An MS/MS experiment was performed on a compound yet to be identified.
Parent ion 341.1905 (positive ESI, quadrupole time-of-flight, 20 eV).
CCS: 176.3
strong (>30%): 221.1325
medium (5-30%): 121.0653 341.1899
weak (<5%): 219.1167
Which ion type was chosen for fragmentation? [M+H]+. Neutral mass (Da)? 340.1821. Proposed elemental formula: C17H28N2O3S. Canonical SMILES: CCN(CC1CCCN(S(C)(=O)=O)C1)C(C)c1cccc(O)c1.
